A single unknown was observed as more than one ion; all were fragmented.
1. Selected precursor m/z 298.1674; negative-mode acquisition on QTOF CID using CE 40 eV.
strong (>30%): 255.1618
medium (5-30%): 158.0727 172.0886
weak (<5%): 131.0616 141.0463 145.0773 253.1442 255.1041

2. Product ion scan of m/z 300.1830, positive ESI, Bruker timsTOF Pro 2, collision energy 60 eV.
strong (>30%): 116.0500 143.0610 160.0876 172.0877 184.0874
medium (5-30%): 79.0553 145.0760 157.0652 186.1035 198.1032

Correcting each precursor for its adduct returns 299.1747 from 298.1674 as [M-H]-, 299.1757 from 300.1830 as [M+H]+.
1. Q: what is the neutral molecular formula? C16H21N5O
2. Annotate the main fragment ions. from the [M+H]+ precursor, 186.1035 C11H12N3+; 184.0874 C11H10N3+; 172.0877 C10H10N3+; 160.0876 C9H10N3+; 143.0610 C9H7N2+
3. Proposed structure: Cc1cccc2c(N3CCCCC3CNC(N)=O)ncnc12
